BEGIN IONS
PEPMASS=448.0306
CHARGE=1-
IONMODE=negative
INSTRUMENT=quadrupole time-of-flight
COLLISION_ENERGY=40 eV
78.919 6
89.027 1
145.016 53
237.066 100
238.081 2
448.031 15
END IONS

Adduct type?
[M-H]-
Formula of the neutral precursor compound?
C22H16BrN3O3
Which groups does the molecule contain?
amide, imide, benzene ring, pyridine, aryl bromide
Best-matching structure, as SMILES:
Cc1cc(NC(=O)c2ccc3c(c2)C(=O)N(Cc2ccncc2)C3=O)ccc1Br
Common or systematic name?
N-(4-bromo-3-methylphenyl)-1,3-dioxo-2-[(pyridin-4-yl)methyl]-2,3-dihydro-1H-isoindole-5-carboxamide
